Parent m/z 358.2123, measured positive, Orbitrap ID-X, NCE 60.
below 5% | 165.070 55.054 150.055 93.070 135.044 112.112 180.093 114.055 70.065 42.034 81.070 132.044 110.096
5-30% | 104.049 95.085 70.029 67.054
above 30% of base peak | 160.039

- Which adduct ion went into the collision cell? [M+H]+
- Give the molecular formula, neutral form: C20H27N3O3
- Enter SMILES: Cc1cc(C(=O)N2CCOCC2)ccc1NC(=O)N1CCC(C2CC2)C1
